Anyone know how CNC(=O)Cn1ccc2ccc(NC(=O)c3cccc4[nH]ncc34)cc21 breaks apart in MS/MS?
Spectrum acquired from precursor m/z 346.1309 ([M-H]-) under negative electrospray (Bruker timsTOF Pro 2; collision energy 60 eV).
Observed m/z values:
+++ (30-100%): 117.046 [C7H5N2-], 116.038 [C7H4N2-]
++ (5-30%): 157.040 [C9H5N2O-], 90.036, 130.052 [C8H6N2-], 143.060 [C9H7N2-], 155.048
+ (0-5%): 131.038, 115.029 [C7H3N2-], 245.070
CCS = 176.1
